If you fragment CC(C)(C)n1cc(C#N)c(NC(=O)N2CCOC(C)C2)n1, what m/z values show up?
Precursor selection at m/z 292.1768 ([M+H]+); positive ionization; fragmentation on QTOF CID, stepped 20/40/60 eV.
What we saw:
84.0813 8 C5H10N+
102.0920 65 C5H12NO+
128.0711 4 C6H10NO2+
135.0305 8 C5H3N4O+
236.1147 100 C10H14N5O2+
292.1775 6 C14H22N5O2+
